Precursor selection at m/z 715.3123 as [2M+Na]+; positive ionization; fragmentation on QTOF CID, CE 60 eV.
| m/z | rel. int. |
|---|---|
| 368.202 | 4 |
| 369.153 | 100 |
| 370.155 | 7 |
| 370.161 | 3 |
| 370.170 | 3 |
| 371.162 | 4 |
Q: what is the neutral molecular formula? C15H21F3N4O2
Double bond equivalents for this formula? 6
